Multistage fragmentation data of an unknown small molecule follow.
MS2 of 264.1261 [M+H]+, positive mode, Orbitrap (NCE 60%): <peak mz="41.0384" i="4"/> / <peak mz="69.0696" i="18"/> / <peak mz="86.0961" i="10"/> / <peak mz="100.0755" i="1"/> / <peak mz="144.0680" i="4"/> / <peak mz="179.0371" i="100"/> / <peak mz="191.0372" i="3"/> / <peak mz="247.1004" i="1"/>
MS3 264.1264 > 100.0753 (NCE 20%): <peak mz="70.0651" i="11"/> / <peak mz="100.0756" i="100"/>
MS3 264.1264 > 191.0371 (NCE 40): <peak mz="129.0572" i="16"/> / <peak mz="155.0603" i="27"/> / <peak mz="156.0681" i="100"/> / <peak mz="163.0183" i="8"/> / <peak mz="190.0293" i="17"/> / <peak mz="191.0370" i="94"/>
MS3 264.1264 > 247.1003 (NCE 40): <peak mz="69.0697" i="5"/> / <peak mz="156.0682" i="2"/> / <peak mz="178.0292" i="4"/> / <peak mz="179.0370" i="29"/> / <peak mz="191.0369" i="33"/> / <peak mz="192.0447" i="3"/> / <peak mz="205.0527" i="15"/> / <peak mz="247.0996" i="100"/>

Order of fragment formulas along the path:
C14H19ClN3+ -(C4H11N)-> C10H8ClN2+
C14H19ClN3+ -(H3N)-> C14H16ClN2+
Which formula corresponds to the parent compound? C14H18ClN3. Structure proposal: CC(CCCN)Nc1ccnc2cc(Cl)ccc12. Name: Didesethyl Chloroquine.
